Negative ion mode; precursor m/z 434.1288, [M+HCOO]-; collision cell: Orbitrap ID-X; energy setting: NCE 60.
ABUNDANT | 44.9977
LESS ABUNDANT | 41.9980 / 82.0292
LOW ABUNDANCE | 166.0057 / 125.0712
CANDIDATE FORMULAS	C20H21ClFN3O2 (-0.1 ppm), C10H19ClF3N9O2 (+0.9 ppm), C17H22ClF2N3O3 (-3.0 ppm); 57 CHNOPSFCl formulas within 5 ppm
FORMULA	C20H21ClFN3O2
FRAGMENTS	82.0292 C4H4NO-, 41.9980 CNO-
SMILES	O=C(NCc1ccc(Cl)cc1)NCC1CC(=O)N(Cc2ccc(F)cc2)C1
